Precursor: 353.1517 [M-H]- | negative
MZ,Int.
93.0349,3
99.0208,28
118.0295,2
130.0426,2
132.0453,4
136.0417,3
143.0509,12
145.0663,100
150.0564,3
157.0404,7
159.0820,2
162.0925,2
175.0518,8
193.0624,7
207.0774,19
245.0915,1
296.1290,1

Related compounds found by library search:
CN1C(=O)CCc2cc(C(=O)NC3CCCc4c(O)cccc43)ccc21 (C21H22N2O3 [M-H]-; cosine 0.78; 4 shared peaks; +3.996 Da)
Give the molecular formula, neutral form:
C20H22N2O4
Top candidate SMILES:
COc1ccccc1C(=O)NCC(=O)NC1CCCc2c(O)cccc21
Instrument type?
Bruker timsTOF Pro 2
CE:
40 eV
Collision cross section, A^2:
184.7
